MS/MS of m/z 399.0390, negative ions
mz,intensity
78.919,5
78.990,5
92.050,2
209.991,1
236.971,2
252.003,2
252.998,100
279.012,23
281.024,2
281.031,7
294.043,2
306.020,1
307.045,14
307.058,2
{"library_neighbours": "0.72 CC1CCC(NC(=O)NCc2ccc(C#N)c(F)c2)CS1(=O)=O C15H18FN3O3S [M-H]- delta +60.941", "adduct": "[M-H]-", "formula": "C16H21BrN2O3S", "diagnostic_ions": "78.919 = bromide", "smiles": "O=C(CN1CCS(=O)(=O)CC1)NC1(c2ccc(Br)cc2)CCC1", "instrument": "Bruker timsTOF Pro 2", "collision_energy": "40 eV", "ccs": "182.9"}
